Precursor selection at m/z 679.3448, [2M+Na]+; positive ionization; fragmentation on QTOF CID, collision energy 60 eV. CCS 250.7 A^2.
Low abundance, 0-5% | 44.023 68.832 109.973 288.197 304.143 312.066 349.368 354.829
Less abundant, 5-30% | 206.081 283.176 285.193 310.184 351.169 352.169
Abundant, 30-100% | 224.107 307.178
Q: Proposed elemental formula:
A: C19H24N2O3
Q: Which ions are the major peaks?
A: 351.169 C19H24N2NaO3+, 307.178 C18H24N2NaO+, 224.107 C15H14NO+
Q: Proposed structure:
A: O=C(O)C1CCC(C(=O)N2CCCCc3ccccc32)N1C1CC1
Q: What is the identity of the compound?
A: 1-cyclopropyl-5-(2,3,4,5-tetrahydro-1H-1-benzazepine-1-carbonyl)pyrrolidine-2-carboxylic acid
